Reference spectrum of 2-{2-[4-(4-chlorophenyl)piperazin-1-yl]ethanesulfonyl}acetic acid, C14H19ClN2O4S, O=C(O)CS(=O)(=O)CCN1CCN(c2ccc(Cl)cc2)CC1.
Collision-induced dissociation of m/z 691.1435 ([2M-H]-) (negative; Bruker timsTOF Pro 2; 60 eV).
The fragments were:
abundant [> 30 %]: 78.985 [CH3O2S-],195.069 [C10H12ClN2-]. less abundant [5–30 %]: 105.001 [C3H5O2S-]. low abundance [≤ 5 %]: 63.961 [O2S-].
Ion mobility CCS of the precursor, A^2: 260.2
